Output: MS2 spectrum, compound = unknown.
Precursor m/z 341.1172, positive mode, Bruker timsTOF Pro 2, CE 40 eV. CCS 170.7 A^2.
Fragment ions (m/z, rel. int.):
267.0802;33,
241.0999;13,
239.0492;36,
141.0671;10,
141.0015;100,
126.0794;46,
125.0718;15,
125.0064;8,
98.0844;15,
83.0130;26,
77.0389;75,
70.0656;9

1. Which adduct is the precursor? [M+H]+
2. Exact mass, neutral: 340.1093
3. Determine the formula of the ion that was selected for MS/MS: C15H21N2O5S+
4. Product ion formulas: 141.0015 C6H5O2S+, 126.0794 C6H10N2O+, 77.0389 C6H5+
5. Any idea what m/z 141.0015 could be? C6H5O2S+
6. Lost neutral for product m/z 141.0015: C9H16N2O3
7. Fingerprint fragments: 77.0389 = phenyl
8. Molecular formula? C15H20N2O5S
9. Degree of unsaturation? 7
10. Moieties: carboxylic acid, amide, sulfonamide, benzene ring
11. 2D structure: CC(C(=O)O)C(=O)N1CCCN(S(=O)(=O)c2ccccc2)CC1
12. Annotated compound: 3-[4-(benzenesulfonyl)-1,4-diazepan-1-yl]-2-methyl-3-oxopropanoic acid
